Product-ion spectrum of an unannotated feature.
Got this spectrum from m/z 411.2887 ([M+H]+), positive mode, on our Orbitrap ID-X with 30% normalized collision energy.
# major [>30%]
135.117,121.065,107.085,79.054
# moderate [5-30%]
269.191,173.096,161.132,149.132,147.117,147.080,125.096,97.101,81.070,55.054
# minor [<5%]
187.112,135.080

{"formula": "C27H38O3", "smiles": "CC12C=CC(=O)C=C1CCC1C2CCC2(C)C(OC(=O)CCC3CCCC3)CCC12", "name": "Boldenone Cypionate"}
